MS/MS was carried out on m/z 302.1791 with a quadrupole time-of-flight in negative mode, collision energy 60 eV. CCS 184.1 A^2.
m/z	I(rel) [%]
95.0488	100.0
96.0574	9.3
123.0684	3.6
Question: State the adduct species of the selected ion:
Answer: [M-H]-
Question: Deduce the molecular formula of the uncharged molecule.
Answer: C16H22FN5
Question: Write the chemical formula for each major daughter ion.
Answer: 123.0684 C5H7N4-; 96.0574 C4H6N3-; 95.0488 C4H5N3-
Question: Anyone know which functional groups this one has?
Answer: tertiary amine; benzene ring; piperazine; aryl fluoride
Question: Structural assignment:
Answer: Cc1nc(CN2CCN(Cc3ccc(F)c(C)c3)CC2)n[nH]1
